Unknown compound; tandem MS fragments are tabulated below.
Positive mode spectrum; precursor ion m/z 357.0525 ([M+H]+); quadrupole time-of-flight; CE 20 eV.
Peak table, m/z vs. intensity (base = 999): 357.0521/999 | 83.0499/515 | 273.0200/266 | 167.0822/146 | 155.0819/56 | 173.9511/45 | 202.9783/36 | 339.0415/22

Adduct [M+H]+ -> M = 357.0525 - 1.0073 = 356.0452 Da
Accurate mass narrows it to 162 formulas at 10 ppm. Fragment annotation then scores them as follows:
C8H11F3N8OS2 +0.8 ppm, 100%
C11H13N6O4PS -1.2 ppm, 100%
C16H15F2O3PS +1.3 ppm, 100%
C9H11ClF2N6O5 +1.3 ppm, 100%
C14H14Cl2N4O3 +2.6 ppm, 100%
Fragment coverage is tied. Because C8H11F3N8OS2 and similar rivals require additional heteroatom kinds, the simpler C14H14Cl2N4O3 is chosen (+2.6 ppm; RDBE 9).
Reading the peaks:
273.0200 C11H11Cl2N2O2+, loss of C3H4N2O
202.9783 C7H5Cl2N2O+, loss of C7H10N2O2
173.9511 C6H2Cl2NO+, loss of C8H13N3O2
167.0822 C8H11N2O2+, loss of C6H4Cl2N2O
155.0819 C7H11N2O2+, loss of C7H4Cl2N2O
83.0499 C5H7O+, loss of C9H8Cl2N4O2
Thus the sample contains 3,5-dichloro-N-{[(2S,3S)-2-(3-methyl-1,2,4-oxadiazol-5-yl)oxolan-3-yl]methyl}pyridine-4-carboxamide (C14H14Cl2N4O3), drawn as Cc1noc(C2OCCC2CNC(=O)c2c(Cl)cncc2Cl)n1.
